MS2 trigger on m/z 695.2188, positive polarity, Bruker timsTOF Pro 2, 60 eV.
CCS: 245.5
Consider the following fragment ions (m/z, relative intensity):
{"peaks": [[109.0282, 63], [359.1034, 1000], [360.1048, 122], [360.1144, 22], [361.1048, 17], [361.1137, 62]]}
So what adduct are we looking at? [2M+Na]+. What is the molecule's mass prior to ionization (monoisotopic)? 336.1144. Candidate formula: C16H20N2O4S. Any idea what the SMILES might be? COc1ccc(C(=O)NC(C)(C)c2nccs2)cc1OCCO.
